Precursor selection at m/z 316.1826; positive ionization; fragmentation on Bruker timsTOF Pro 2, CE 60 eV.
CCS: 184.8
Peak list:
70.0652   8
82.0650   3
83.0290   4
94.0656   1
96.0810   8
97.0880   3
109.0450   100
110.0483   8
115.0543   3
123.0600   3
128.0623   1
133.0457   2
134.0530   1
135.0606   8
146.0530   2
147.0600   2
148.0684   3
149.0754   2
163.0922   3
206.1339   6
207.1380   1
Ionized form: [M+H]+
Formula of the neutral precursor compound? C18H22FN3O
Which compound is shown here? 1-[(5-cyclopropyl-1,3,4-oxadiazol-2-yl)methyl]-4-[(4-fluorophenyl)methyl]piperidine
Elucidated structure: Fc1ccc(CC2CCN(Cc3nnc(C4CC4)o3)CC2)cc1
